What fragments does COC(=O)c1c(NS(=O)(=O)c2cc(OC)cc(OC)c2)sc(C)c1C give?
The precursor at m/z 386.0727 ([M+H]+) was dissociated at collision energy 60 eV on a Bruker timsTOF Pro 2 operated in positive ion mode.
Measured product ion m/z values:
Dominant: [153.0249 [C7H7NOS+], 125.0302 [C6H7NS+], 122.0369 [C7H6O2+]]
Intermediate: [152.0173 [C7H6NOS+], 138.0015 [C6H4NOS+], 124.0225 [C6H6NS+], 107.0134, 98.0192, 97.0115, 92.0264 [C6H4O+], 80.0505, 77.0394 [C6H5+]]
Minor: [137.0603 [C8H9O2+], 120.0452, 110.0068, 107.0499 [C7H7O+], 94.0424 [C6H6O+], 81.0582, 79.0187]
Ion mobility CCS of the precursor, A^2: 187.8
